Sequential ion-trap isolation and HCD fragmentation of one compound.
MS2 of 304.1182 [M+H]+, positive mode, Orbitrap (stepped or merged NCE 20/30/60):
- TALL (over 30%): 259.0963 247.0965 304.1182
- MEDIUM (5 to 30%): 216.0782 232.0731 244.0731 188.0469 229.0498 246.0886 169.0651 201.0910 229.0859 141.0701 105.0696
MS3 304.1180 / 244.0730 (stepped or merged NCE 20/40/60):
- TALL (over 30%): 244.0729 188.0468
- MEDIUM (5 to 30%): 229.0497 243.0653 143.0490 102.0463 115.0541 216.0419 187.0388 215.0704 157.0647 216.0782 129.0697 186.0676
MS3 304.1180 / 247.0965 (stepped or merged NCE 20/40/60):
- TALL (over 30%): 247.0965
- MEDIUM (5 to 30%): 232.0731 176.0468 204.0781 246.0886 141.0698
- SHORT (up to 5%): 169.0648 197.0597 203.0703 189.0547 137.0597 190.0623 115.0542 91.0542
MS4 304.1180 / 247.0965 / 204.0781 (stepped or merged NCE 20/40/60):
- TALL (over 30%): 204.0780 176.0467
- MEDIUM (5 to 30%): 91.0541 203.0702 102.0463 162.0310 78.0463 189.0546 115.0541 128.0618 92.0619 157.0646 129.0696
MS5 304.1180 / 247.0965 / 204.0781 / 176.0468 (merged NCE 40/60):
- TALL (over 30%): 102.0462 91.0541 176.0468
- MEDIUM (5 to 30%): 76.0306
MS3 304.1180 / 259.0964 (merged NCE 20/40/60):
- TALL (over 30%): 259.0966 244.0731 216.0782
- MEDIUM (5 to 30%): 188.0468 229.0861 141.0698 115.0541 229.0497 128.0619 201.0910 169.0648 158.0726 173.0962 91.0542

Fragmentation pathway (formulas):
C16H18NO5+, minus C2H6NO gives C14H12O4+
C16H18NO5+, minus C2H3NO gives C14H15O4+, minus C2H3O gives C12H12O3+, minus C2H4 gives C10H8O3+
C16H18NO5+, minus CH3NO gives C15H15O4+
- What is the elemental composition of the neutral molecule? C16H17NO5
- Elucidated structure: C1CCc2c(c(=O)oc3c(OCC(N)=O)c(OC)ccc23)C1
- Exam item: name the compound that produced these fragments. 2-[(3-methoxy-6-oxo-7,8,9,10-tetrahydro-6H-benzo[c]chromen-4-yl)oxy]acetamide
